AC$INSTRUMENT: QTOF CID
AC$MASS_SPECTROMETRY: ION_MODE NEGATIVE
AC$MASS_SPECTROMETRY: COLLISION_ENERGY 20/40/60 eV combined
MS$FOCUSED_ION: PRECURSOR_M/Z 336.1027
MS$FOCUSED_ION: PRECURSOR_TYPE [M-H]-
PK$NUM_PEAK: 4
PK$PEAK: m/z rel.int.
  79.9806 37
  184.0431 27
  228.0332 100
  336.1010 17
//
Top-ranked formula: C15H19N3O4S. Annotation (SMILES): CCc1cc(CNS(=O)(=O)c2cc(C(=O)O)cc(C)c2C)[nH]n1.
